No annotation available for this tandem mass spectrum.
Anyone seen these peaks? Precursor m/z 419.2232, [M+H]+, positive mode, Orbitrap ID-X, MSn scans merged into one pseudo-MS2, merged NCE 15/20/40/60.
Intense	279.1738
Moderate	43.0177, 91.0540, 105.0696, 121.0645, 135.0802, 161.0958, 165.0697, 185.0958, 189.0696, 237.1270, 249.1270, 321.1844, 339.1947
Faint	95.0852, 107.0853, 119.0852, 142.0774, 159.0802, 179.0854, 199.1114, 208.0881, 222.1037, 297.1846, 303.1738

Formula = C24H31FO5
Class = Pregnane steroids
Smiles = CC(=O)OC1(C(C)=O)CCC2C3CC(C)C4=CC(=O)C=CC4(C)C3(F)C(O)CC21C
Name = Fluorometholone acetate
